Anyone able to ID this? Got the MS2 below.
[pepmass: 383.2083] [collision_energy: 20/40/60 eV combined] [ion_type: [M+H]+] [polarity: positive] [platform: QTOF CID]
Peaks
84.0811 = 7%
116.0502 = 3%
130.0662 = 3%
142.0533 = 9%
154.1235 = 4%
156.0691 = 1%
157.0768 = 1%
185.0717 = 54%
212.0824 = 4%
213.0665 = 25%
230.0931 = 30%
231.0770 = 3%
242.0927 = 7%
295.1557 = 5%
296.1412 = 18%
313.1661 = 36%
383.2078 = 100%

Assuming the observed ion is [M+H]+, M is 383.2083 - 1.0073 = 382.2010 Da.
10 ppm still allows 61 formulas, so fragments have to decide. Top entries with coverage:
C14H26N10OS -0.4 ppm, 75%
C21H26N4O3 +1.4 ppm, 100%
C16H27ClN8O +3.6 ppm, 70%
C15H27N8O2P +4.1 ppm, 86%
C14H23FN10O2 +5.4 ppm, 86%
In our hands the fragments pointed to C21H26N4O3: +1.4 ppm, RDBE 11.
Fragments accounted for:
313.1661 C17H21N4O2+, loss of C4H6O
296.1412 C17H18N3O2+, loss of C4H9NO
242.0927 C13H12N3O2+, loss of C8H15NO
230.0931 C12H12N3O2+, loss of C9H15NO
213.0665 C12H9N2O2+, loss of C9H18N2O
185.0717 C11H9N2O+, loss of C10H18N2O2
142.0533 C9H6N2+, loss of C12H21N2O3
Cleaved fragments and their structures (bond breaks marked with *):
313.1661 *NC1CCCN(C(=O)c2nn(-c3ccccc3)c(C)cc2=O)C1
296.1412 *C1CCCN(C(=O)c2nn(-c3ccccc3)c(C)cc2=O)C1
230.0931 *N(*)C(=O)c1nn(-c2ccccc2)c(C)cc1=O
213.0665 *C(=O)c1nn(-c2ccccc2)c(C)cc1=O
So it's CC(C)C(=O)NC1CCCN(C(=O)c2nn(-c3ccccc3)c(C)cc2=O)C1, which fits C21H26N4O3.
